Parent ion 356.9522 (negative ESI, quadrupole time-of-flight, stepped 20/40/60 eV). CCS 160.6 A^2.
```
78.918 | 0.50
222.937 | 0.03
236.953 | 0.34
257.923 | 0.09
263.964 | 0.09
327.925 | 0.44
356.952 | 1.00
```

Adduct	[M-H]-
Formula	C10H10BrF3N2O2S
Fragments	327.925 C9H6BrF3NO2S-, 257.923 C8H5BrNO2S-, 222.937 C7H3BrF3-, 78.918 Br-
Diagnostic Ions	78.918 = bromide
Smiles	N1CC(NS(=O)(=O)c2ccc(Br)cc2C(F)(F)F)C1
Name	N-(azetidin-3-yl)-4-bromo-2-(trifluoromethyl)benzene-1-sulfonamide
